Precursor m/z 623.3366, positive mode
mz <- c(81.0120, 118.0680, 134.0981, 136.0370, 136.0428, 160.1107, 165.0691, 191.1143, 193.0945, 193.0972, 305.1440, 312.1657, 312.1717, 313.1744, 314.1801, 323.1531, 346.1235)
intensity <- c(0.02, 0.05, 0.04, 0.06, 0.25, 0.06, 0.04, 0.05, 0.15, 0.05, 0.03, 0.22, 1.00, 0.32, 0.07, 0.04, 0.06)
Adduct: [2M+H]+
Formula: C18H21N3O2
Smiles: Cc1cc(=O)[nH]cc1C(=O)N1Cc2ccccc2N(C)CC1C
Instrument: Bruker timsTOF Pro 2
Collision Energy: 20/40/60 eV combined
